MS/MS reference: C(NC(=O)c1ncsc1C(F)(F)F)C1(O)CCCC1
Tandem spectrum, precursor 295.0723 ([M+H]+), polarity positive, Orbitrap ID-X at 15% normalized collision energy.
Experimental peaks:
79.0211 | 5
81.0699 | 74
176.9932 | 3
196.9992 | 93
208.9994 | 3
277.0620 | 100
